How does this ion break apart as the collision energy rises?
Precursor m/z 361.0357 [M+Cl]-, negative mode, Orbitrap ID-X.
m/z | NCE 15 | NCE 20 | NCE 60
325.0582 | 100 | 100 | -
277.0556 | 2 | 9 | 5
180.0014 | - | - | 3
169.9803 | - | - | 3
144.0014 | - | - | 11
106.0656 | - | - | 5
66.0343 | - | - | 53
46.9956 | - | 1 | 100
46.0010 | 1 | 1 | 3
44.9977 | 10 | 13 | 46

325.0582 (C15H15ClFN2OS-) is most intense at low collision energy but is overtaken by 46.9956 (CH3S-) at high collision energy.
fragments	325.0582 C15H15ClFN2OS-, 66.0343 C4H4N-, 46.9956 CH3S-
formula	C15H16ClFN2OS
smiles	CSCCC(C(=O)Nc1ccc(F)c(Cl)c1)n1cccc1
